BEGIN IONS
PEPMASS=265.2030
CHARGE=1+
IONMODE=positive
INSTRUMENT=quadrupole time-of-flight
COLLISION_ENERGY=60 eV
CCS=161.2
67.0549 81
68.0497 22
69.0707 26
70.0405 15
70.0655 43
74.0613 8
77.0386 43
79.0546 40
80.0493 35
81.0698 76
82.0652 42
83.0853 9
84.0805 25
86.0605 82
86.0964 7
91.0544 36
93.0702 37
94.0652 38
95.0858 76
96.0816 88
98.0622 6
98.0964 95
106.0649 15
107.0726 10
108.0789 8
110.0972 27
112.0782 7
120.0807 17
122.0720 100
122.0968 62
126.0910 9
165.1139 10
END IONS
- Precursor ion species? [M+H]+
- From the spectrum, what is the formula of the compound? C14H24N4O
- Structural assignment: CC1(C)CCC(CN2CCC(n3cncn3)CC2)O1
- Exam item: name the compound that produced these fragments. 1-[(5,5-dimethyloxolan-2-yl)methyl]-4-(1H-1,2,4-triazol-1-yl)piperidine
